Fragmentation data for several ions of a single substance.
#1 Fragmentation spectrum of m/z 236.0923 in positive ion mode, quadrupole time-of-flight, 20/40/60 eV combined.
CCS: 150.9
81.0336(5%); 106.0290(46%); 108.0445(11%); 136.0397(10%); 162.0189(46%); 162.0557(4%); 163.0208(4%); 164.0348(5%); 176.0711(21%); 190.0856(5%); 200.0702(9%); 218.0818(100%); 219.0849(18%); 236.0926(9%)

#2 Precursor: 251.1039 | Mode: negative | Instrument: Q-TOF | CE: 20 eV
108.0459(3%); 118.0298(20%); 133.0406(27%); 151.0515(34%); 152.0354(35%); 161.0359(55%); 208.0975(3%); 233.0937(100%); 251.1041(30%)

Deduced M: 252.1116 from 236.0923 as [M+H-NH3]+; 252.1112 from 251.1039 as [M-H]-.
- Best-fit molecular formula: C12H16N2O4
- Interpreted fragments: from the [M-H]- precursor, 233.0937 C12H13N2O3-; 161.0359 C8H5N2O2-; 151.0515 C7H7N2O2-; 133.0406 C7H5N2O-; 118.0298 C7H4NO-
- Give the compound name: 5-hydroxy-2-[(2R)-2-hydroxy-3-methylbutanamido]benzamide
- Any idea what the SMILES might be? CC(C)C(O)C(=O)Nc1ccc(O)cc1C(N)=O
